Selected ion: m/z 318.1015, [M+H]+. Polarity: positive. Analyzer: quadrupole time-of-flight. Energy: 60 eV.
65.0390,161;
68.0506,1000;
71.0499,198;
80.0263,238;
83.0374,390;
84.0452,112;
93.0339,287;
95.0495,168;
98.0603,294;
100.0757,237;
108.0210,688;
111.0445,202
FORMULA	C13H19NO6S
FRAGMENTS	108.0210 C6H4O2+, 98.0603 C5H8NO+, 93.0339 C6H5O+, 83.0374 C4H5NO+, 68.0506 C4H6N+
SMILES	COc1cccc(O)c1S(=O)(=O)N1CC(OC)C(OC)C1
